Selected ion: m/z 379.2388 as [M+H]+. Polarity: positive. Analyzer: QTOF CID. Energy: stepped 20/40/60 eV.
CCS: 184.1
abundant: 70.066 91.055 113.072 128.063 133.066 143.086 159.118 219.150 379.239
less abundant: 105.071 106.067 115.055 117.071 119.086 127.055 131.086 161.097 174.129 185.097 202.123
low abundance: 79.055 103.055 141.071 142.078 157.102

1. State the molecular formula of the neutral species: C24H30N2O2
2. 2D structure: Cc1cccc(C)c1C1CCCN1C(=O)NC(c1ccccc1)C1CCOC1
